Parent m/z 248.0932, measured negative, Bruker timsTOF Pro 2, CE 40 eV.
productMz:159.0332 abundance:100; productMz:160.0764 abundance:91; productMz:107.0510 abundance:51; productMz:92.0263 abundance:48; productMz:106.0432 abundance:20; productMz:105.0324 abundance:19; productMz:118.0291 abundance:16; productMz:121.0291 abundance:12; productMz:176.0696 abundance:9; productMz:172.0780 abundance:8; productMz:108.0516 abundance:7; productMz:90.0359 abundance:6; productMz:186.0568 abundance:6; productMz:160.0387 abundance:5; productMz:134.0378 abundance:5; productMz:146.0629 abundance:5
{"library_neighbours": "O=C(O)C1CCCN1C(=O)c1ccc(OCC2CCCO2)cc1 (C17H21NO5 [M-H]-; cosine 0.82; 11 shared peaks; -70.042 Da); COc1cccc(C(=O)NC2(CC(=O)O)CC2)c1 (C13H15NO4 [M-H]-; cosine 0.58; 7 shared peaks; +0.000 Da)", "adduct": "[M-H]-", "candidate_formulas": "C13H15NO4 (+1.5 ppm), C14H16FNS (+6.9 ppm), C11H12FN5O (-8.5 ppm); 10 CHNOPSFCl formulas within 10 ppm", "formula": "C13H15NO4", "smiles": "COc1ccc(C(=O)N2CCCC2C(=O)O)cc1"}
